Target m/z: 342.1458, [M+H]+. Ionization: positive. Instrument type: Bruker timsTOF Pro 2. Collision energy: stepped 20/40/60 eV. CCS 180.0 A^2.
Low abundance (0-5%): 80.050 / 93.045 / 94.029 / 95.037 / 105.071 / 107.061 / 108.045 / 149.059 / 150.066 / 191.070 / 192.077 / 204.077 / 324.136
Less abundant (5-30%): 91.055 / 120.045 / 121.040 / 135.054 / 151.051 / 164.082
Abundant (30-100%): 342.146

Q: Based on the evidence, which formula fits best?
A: C18H19N3O4
Q: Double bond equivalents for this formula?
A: 11
Q: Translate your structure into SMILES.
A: COc1cnccc1-c1noc(CC(O)COCc2ccccc2)n1
